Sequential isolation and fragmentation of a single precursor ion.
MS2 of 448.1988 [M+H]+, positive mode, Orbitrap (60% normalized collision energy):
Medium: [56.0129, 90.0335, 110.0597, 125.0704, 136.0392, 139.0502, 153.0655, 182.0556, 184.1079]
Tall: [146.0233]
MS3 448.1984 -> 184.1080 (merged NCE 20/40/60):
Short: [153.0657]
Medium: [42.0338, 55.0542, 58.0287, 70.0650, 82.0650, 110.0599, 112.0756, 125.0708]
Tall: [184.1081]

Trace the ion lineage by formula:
C24H26N5O4+ -(C16H12N2O2)-> C8H14N3O2+
What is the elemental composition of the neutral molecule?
C24H25N5O4
Candidate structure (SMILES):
C1CC2(CCN1C(=O)Nc1cccc(C(=O)N3CCc4ccccc43)c1)NC(=O)N(C)C2=O
